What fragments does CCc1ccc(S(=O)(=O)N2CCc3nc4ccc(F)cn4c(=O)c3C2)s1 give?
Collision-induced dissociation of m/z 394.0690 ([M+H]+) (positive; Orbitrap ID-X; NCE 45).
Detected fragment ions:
Tall [above 30% of base peak]: [191.0613 218.0724]
Medium [5-30%]: [149.0508 174.9882]
Short [below 5%]: [99.0261 127.0210 137.0508 163.0664 192.0687 203.0613]
